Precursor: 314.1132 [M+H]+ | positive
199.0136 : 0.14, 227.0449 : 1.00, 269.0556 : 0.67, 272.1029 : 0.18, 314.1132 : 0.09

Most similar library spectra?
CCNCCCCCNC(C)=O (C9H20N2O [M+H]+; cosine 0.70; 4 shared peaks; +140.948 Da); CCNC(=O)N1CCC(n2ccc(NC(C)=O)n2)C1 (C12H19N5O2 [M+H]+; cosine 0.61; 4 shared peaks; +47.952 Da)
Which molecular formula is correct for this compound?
C14H17F2N3OS
Which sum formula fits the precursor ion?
C14H18F2N3OS+
Which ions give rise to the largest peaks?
272.1029 C12H16F2N3S+, 269.0556 C12H11F2N2OS+, 227.0449 C10H9F2N2S+, 199.0136 C8H5F2N2S+
Which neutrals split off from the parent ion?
C2H2O (ketene) to 272.1029, C2H7N (dimethylamine or ethylamine) to 269.0556
Present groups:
amide, tertiary amine, benzene ring, thiazole, aryl fluoride
What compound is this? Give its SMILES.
CC(=O)N(CCCN(C)C)c1nc2c(F)cc(F)cc2s1
MS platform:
Orbitrap ID-X
Collision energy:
30% (normalized)
